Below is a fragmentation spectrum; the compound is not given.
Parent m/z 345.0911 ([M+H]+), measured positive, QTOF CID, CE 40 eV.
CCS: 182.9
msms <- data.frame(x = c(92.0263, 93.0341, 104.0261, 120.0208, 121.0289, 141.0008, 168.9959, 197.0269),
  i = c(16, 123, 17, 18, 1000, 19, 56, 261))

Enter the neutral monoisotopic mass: 344.0831
Which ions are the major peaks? 93.0341 C6H5O+
Which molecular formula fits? C17H16N2O4S
RDB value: 11
Any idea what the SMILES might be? n1c(-c2ccccc2OC)noc1-c1ccc(S(=O)(=O)CC)cc1
